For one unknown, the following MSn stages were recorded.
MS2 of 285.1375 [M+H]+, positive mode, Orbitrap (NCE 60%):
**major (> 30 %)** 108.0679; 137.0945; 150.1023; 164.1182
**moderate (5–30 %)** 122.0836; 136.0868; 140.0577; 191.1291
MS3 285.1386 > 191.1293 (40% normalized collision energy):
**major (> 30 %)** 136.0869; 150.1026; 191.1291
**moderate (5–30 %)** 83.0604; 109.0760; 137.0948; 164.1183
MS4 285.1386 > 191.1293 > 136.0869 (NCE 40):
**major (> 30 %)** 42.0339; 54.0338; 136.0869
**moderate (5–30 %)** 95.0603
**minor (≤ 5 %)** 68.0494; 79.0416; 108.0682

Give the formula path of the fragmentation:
C12H21N4O2S+ -(C2H6O2S)-> C10H15N4+ -(C3H5N)-> C7H10N3+
- Candidate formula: C12H20N4O2S
- Inferred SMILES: CCS(=O)(=O)N1CCN(c2cc(C)nc(C)n2)CC1
